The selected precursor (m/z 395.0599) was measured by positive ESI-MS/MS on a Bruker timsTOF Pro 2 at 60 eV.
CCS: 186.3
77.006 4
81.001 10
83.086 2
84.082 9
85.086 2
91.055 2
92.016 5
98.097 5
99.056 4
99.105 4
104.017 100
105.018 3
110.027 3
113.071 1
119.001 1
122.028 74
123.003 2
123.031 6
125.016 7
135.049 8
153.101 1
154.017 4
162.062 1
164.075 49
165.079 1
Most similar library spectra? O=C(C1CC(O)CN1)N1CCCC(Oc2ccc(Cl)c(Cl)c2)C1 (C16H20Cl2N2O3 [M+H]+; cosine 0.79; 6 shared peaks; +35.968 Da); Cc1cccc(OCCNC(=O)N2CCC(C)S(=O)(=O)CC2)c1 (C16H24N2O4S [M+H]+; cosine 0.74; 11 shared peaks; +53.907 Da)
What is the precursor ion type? [M+H]+
Neutral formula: C15H20Cl2N2O4S
Assign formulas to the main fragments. 164.075 C6H14NO2S+, 135.049 C5H11O2S+, 122.028 C3H8NO2S+, 104.017 C3H6NOS+, 98.097 C6H12N+, 92.016 C2H6NOS+, 84.082 C5H10N+, 81.001 CH5O2S+
What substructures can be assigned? sulfone; urea; benzene ring; aryl chloride
Predicted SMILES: CC1CCN(C(=O)NCCOc2ccc(Cl)c(Cl)c2)CCS1(=O)=O
